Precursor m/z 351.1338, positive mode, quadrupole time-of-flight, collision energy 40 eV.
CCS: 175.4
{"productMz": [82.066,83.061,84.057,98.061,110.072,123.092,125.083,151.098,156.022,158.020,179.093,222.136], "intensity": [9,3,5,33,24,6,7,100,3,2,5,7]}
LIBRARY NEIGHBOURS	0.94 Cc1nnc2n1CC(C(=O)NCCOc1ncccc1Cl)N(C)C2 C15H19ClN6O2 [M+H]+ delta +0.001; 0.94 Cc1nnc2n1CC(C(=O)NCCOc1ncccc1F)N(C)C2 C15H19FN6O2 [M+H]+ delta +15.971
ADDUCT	[M+H]+
FORMULA	C15H19ClN6O2
GROUPS	amide, tertiary amine, pyridine, aryl chloride
SMILES	Cc1nnc2n1CC(C(=O)NCCOc1ccc(Cl)cn1)N(C)C2
NAME	N-{2-[(5-chloropyridin-2-yl)oxy]ethyl}-3,7-dimethyl-5H,6H,7H,8H-[1,2,4]triazolo[4,3-a]pyrazine-6-carboxamide
